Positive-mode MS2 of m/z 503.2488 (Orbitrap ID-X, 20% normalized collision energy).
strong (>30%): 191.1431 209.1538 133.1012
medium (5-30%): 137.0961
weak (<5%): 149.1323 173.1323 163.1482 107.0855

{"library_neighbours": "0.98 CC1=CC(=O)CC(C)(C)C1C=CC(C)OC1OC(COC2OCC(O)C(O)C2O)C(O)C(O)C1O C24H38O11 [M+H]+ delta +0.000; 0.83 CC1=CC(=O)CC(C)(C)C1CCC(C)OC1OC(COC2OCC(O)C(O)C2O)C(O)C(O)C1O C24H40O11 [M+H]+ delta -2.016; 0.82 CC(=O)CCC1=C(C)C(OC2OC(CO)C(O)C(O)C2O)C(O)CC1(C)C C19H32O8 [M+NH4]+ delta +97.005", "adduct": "[M+H]+", "candidate_formulas": "C24H38O11 (+0.2 ppm), C26H33ClF2N6 (-1.6 ppm), C21H30F4N8O2 (-2.5 ppm); 118 CHNOPSFCl formulas within 5 ppm", "formula": "C24H38O11", "precursor_ion": "C24H39O11+", "fragments": "209.1538 C13H21O2+, 191.1431 C13H19O+, 133.1012 C10H13+", "np_class": "Terpenoids; Apocarotenoids; Megastigmanes", "smiles": "CC1=CC(=O)CC(C)(C)C1C=CC(C)OC1OC(CO)C(O)C(O)C1OC1OCC(O)(CO)C1O", "name": "Salvionoside B", "reported_from": "Trifolium alexandrinum"}
